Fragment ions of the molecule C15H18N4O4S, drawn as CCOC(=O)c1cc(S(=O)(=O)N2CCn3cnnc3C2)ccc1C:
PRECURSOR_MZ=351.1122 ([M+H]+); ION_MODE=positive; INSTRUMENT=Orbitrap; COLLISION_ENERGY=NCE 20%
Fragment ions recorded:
123.0662,160 (C5H7N4+)|305.0704,309 (C13H13N4O3S+)|323.0807,220 (C13H15N4O4S+)|351.1116,1000 (C15H19N4O4S+)
